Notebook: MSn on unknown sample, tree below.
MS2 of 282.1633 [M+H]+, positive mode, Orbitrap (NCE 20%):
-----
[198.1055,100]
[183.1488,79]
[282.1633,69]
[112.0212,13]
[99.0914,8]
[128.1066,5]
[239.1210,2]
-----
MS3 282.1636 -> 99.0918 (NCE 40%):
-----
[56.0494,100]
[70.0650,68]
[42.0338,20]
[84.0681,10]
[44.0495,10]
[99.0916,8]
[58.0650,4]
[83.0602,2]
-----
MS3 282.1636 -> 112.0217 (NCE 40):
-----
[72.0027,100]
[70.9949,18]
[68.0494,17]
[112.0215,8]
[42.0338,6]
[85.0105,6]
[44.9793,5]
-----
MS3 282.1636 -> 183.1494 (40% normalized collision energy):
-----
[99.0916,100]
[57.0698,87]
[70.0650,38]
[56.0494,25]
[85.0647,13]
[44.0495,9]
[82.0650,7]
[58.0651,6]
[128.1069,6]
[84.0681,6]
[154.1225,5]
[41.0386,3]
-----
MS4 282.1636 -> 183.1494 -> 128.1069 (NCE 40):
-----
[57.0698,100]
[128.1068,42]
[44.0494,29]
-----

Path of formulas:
C14H24N3OS+ -(C9H13NOS)-> C5H11N2+
C14H24N3OS+ -(C9H18N2O)-> C5H6NS+
C14H24N3OS+ -(C4H5NS)-> C10H19N2O+ -(C3H5N)-> C7H14NO+
Q: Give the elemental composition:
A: C14H23N3OS
Q: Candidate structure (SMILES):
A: C(CC)CC(=O)N1CCN(Cc2nc(C)cs2)CC1
